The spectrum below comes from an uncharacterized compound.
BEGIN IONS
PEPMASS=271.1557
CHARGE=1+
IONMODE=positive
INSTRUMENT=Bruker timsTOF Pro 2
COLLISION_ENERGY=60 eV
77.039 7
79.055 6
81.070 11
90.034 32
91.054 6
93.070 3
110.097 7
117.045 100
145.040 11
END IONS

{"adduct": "[M+H]+", "formula": "C15H18N4O", "rdbe": "9", "groups": "amide; secondary amine; pyrrolidine; pyrimidine", "name": "rac-N-[(3aR,6aS)-octahydrocyclopenta[c]pyrrol-3a-yl]pyrrolo[1,2-c]pyrimidine-3-carboxamide", "smiles": "O=C(NC12CCCC1CNC2)c1cc2cccn2cn1"}
